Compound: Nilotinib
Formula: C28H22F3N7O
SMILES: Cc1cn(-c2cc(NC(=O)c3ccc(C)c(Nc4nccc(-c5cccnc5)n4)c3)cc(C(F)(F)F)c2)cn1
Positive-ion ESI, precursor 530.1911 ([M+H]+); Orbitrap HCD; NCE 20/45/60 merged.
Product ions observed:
# 30-100%
259.0977 [C16H11N4+], 260.1057, 261.1135 [C16H13N4+], 289.1092 [C17H13N4O+], 307.1196
# 5-30%
246.0899, 530.1903 [C28H23F3N7O+]
# 0-5%
234.1027
